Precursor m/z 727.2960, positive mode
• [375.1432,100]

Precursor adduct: [2M+Na]+
Chemical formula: C19H20N4O3
MS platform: Bruker timsTOF Pro 2
Collision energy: 20/40/60 eV combined
CCS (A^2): 240.7
